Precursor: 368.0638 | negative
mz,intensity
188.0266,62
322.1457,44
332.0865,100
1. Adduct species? [M+Cl]-
2. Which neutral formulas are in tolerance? C15H18ClF2NO3 (+0.2 ppm), C24H12FN (-2.9 ppm), C11H25ClNO4PS (+4.1 ppm), C13H17F2N3O3S (-4.4 ppm); 36 CHNOPSFCl formulas within 5 ppm
3. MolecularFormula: C15H18ClF2NO3
4. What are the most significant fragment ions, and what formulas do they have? 332.0865 C15H17ClF2NO3-
5. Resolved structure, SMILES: O=C(NC(CCO)C1CCOCC1)c1cc(F)c(F)cc1Cl
6. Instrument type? Orbitrap ID-X
7. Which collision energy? 20% (normalized)
